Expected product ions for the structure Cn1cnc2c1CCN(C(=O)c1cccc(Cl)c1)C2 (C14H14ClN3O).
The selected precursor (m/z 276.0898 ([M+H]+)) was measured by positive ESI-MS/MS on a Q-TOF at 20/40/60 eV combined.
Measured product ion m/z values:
peak_mz | INTENSITY
74.0155 | 2
75.0235 | 6
94.0530 | 3
109.0764 | 18
111.0000 | 66
121.0764 | 5
138.9953 | 100
276.0905 | 97
